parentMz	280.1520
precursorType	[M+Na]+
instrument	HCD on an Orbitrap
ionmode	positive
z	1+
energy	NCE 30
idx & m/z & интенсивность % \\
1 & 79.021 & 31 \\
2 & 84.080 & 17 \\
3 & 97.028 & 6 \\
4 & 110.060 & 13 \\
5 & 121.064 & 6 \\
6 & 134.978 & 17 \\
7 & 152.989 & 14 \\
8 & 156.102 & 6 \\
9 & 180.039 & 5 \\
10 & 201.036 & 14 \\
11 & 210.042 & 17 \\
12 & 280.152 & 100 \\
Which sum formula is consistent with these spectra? C13H23NO4. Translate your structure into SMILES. CCC(C(=O)OC)C(=O)N1CCC(C)C(OC)C1.
